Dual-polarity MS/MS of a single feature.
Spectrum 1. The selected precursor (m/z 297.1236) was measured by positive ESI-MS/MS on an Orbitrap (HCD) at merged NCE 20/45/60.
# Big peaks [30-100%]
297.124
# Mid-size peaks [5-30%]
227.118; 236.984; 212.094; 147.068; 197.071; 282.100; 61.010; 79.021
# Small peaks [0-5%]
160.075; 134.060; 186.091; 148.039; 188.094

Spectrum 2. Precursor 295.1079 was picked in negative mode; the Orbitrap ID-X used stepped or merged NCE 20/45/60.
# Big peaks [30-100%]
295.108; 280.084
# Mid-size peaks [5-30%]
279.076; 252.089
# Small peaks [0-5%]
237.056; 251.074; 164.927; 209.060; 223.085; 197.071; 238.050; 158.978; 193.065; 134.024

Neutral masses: 296.1163 from 297.1236 as [M+H]+; 296.1152 from 295.1079 as [M-H]-.
{"formula": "C17H16N2O3", "fragments": "from the [M-H]- precursor, 280.084 C16H12N2O3-, 279.076 C16H11N2O3-, 252.089 C15H12N2O2-", "smiles": "COc1ccc(-c2c(-c3ccc(O)cc3O)n[nH]c2C)cc1"}
